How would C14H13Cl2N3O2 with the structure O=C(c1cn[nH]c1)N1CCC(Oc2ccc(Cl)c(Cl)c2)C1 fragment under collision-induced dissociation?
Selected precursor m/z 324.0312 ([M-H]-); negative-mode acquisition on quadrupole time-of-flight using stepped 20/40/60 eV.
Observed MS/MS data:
Large (30-100%): 160.9566 [C6H3Cl2O-] 324.0313 [C14H12Cl2N3O2-]
Medium (5-30%): 124.9802 [C6H2ClO-] 162.0676 [C8H8N3O-]
Small (0-5%): 94.0159
